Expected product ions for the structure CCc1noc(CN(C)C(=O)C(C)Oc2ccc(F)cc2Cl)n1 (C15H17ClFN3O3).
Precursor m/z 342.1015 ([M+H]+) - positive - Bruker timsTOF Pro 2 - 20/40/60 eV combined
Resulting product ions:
97.0767 (185)
109.0451 (521) = C7H6F+
126.0681 (150)
138.0481 (230)
168.1139 (448)
173.0171 (1000) = C8H7ClFO+
196.1087 (207)
